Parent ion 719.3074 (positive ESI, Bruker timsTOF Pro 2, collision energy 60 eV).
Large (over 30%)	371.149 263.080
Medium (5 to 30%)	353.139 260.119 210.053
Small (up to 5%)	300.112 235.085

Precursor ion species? [2M+Na]+
Give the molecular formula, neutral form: C20H20N4O2
Detected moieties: amide; benzene ring; pyridine
Proposed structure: Cc1ccc(NC(=O)CN(C)C(=O)c2cccc3ccc(C)nc23)nc1
Molecule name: 2-[N-methyl-1-(2-methylquinolin-8-yl)formamido]-N-(5-methylpyridin-2-yl)acetamide
